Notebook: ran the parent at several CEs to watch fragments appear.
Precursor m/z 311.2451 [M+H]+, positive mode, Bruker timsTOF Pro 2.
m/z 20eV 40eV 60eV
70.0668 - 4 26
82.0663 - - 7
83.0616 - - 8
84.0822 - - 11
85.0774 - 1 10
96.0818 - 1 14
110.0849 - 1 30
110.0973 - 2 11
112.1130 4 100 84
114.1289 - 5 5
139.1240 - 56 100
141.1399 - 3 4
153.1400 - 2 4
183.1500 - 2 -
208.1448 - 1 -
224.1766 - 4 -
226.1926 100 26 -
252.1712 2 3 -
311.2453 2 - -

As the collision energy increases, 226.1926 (C12H24N3O+) gives way to 139.1240 (C8H15N2+) as the dominant ion.
Top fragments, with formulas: 226.1926 C12H24N3O+, 139.1240 C8H15N2+, 112.1130 C7H14N+, 110.0973 C7H12N+, 110.0849 C6H10N2+, 96.0818 C6H10N+, 85.0774 C4H9N2+, 84.0822 C5H10N+
What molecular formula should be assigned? C16H30N4O2
Structure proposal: CC(C)NC(=O)N1CCN(C2CCCN(C(C)C)C2=O)CC1
